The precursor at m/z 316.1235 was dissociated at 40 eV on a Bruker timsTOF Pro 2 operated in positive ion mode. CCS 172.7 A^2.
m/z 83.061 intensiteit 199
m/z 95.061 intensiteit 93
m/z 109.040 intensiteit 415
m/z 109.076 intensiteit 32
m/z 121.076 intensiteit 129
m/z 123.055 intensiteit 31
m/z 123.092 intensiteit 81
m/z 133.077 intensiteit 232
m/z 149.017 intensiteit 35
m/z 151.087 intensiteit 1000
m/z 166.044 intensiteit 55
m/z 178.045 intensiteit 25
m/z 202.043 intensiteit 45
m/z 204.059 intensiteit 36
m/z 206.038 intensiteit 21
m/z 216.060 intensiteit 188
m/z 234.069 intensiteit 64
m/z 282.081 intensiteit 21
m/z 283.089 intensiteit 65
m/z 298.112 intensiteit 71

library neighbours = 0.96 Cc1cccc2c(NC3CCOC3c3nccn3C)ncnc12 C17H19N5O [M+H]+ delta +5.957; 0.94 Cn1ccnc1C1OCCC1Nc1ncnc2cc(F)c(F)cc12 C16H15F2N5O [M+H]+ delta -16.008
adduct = [M+H]+
candidate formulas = C15H17N5OS (+2.7 ppm), C12H23F2NO2S2 (+7.6 ppm), C12H21N5OS2 (-8.0 ppm), C15H14FN5O2 (+9.7 ppm); 42 CHNOPSFCl formulas within 10 ppm
formula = C15H17N5OS
groups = thiophene; imidazole; pyrimidine
smiles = Cc1cc2c(NC3CCOC3c3nccn3C)ncnc2s1
